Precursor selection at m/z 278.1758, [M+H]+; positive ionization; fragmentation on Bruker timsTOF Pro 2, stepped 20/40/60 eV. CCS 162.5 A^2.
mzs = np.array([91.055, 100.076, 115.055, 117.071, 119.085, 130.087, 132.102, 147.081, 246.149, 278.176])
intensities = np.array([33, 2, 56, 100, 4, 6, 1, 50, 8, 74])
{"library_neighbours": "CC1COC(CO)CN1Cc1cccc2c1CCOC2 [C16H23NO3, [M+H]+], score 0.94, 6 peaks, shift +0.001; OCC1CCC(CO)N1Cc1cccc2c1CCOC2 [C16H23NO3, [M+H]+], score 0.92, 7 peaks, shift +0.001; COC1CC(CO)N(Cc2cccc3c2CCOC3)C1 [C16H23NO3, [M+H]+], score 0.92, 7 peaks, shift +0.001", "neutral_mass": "277.1678", "formula": "C16H23NO3", "smiles": "c1cc2c(c(CN3CC(O)CC3COC)c1)CCOC2"}
